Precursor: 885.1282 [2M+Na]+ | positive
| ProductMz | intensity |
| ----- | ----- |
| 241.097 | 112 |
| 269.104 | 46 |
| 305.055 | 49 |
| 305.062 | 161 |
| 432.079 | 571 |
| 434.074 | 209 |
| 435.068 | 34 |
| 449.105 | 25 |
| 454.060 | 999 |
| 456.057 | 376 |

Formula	C20H18ClN3O4S
Rdbe	13
Groups	amide; aniline nitrogen; sulfonamide; benzene ring; aryl chloride
Smiles	C1CC1c1cc(C(=O)Nc2ccc(C)c(S(=O)(=O)Nc3ccccc3Cl)c2)no1
Instrument	Bruker timsTOF Pro 2
Collision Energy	40 eV
Ccs	289.0
